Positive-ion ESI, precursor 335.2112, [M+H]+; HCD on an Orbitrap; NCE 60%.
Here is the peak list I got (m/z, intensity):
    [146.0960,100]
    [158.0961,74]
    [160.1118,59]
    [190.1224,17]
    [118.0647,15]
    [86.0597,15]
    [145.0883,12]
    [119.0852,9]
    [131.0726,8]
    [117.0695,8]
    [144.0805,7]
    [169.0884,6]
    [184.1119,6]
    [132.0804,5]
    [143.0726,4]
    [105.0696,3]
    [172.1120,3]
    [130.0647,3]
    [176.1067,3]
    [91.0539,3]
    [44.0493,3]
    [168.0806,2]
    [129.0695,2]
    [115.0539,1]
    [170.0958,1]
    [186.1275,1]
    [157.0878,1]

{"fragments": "160.1118 C11H14N+; 158.0961 C11H12N+; 146.0960 C10H12N+", "formula": "C22H26N2O", "smiles": "c12ccccc1c(C)c(C)n2CC(O)CN1CCc2ccccc2C1"}
